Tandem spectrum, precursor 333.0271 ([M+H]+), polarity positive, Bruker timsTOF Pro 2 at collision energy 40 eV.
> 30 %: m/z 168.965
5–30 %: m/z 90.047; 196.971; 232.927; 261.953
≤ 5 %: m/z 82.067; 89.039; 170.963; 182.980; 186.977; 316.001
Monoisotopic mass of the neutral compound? 332.0194. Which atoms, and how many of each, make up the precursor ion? C12H18BrN2O2S+. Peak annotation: 261.953 C8H9BrNO2S+, 232.927 C7H6BrO2S+, 168.965 C7H6Br+. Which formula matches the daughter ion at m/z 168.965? C7H6Br+. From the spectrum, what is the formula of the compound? C12H17BrN2O2S. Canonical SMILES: Cc1ccc(Br)cc1S(=O)(=O)N1CCCC(N)C1. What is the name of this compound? 1-(5-bromo-2-methylbenzenesulfonyl)piperidin-3-amine.
